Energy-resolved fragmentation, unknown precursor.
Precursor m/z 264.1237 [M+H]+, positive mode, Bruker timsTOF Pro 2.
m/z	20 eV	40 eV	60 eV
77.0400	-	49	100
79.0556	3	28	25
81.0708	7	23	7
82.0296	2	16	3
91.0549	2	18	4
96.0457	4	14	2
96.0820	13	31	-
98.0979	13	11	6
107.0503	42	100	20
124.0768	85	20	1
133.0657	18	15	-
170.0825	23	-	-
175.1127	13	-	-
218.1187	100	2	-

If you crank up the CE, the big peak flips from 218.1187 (C13H16NO2+) to 77.0400 (C6H5+).
- Assign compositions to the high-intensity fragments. 218.1187 C13H16NO2+, 175.1127 C12H15O+, 170.0825 C8H12NO3+, 133.0657 C9H9O+, 124.0768 C7H10NO+, 107.0503 C7H7O+, 98.0979 C6H12N+, 96.0820 C6H10N+
- Which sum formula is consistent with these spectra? C14H17NO4
- Which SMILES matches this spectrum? O=C(O)C(=O)N1CCCC(COc2ccccc2)C1
